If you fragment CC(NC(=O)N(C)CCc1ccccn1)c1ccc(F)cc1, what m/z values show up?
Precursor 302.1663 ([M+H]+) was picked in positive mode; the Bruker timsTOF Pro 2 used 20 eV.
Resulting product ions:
mzs: [94.0654, 106.0657, 123.0609, 137.1078, 163.0870, 180.1142, 302.1660]
intensities: [20, 5, 7, 100, 4, 2, 3]
ion: ["C6H8N+", "C7H8N+", "C8H8F+", "C8H13N2+", "C9H11N2O+", "C9H14N3O+", "C17H21FN3O+"]
Collision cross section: 168.2
